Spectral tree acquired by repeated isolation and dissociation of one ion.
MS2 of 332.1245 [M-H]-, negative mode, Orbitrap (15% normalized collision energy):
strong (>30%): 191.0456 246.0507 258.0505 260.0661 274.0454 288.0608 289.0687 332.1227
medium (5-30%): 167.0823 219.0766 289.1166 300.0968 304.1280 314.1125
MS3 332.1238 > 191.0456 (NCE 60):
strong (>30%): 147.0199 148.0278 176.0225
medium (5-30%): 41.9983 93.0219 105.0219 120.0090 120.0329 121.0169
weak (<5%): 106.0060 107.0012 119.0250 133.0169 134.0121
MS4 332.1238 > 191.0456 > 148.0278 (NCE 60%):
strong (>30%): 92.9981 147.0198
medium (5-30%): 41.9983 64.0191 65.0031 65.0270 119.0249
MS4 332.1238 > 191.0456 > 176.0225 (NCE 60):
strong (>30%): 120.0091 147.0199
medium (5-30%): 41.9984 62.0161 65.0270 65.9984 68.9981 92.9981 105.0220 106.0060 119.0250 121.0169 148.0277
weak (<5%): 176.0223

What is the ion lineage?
C16H18N3O5- -(C7H11NO2)-> C9H7N2O3- -(C2H3O)-> C7H4N2O2-
C16H18N3O5- -(C7H11NO2)-> C9H7N2O3- -(CH3)-> C8H4N2O3-
- Anyone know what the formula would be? C16H19N3O5
- SMILES: COC1=Cc2c(nc3n(c2=O)C(C)C(=O)NC3(O)C(C)C)OC=C1
